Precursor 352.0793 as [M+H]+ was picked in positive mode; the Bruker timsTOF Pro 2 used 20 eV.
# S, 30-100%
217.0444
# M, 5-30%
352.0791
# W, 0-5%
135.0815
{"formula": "C15H17N3O3S2", "groups": "sulfone, urea, benzene ring, thiazole", "smiles": "N1(C(=O)Nc2ncc(Cc3ccccc3)s2)CCS(=O)(=O)CC1"}
